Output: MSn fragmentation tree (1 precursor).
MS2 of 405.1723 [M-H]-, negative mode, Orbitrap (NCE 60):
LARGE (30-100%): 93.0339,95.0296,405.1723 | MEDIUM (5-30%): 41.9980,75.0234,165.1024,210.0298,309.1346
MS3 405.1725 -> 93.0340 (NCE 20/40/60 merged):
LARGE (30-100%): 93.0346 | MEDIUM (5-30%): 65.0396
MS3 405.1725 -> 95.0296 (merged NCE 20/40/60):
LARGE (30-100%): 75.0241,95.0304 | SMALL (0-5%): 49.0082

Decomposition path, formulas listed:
C23H22FN4O2- -(C17H17FN4O)-> C6H5O-
C23H22FN4O2- -(C17H18N4O2)-> C6H4F-
Neutral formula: C23H23FN4O2. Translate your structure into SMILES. c1cccc(-n2ncc(C(=O)N3CCCCCC3)c2NC(=O)c2cccc(F)c2)c1.
